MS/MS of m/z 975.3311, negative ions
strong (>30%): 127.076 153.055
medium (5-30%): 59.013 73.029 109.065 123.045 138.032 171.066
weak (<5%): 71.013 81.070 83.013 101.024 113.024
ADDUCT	[M+HCOO]-
NEUTRAL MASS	930.3369
FORMULA	C42H58O23
PRECURSOR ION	C43H59O25-
RDBE	14
NAME	Gymnoside III
SMILES	CC(=O)OCC1OC(OC(CC(=O)OCc2ccc(OC3OC(CO)C(O)C(O)C3O)cc2)(CC(C)C)C(=O)OCc2ccc(OC3OC(CO)C(O)C(O)C3O)cc2)C(O)C(O)C1O
MAIN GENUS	Gymnadenia
INSTRUMENT	Orbitrap ID-X
COLLISION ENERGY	NCE 60%
